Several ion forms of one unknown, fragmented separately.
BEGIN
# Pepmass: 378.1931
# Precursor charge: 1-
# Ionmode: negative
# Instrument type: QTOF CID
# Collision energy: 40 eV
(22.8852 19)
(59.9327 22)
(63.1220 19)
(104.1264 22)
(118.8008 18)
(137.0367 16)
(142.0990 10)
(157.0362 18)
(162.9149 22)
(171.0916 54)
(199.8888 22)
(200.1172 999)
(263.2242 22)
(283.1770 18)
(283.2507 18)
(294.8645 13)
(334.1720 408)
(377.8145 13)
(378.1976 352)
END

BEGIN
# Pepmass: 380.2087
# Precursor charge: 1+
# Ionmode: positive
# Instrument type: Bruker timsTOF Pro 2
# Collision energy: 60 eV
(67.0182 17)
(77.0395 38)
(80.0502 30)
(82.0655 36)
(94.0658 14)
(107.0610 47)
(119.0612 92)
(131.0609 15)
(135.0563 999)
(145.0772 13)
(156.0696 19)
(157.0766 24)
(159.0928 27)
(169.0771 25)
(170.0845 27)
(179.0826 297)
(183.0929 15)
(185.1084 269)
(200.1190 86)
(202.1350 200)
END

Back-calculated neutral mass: 379.2004 from 378.1931 as [M-H]-, 379.2014 from 380.2087 as [M+H]+.
Q: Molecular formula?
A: C21H25N5O2
Q: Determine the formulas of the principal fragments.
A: from the [M+H]+ precursor, 202.1350 C12H16N3+, 185.1084 C12H13N2+, 179.0826 C9H11N2O2+, 135.0563 C7H7N2O+, 119.0612 C7H7N2+
Q: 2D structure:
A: CC1Cc2c(C(=O)N3CCC(c4nc5ccccc5[nH]4)CC3)n[nH]c2C(C)O1
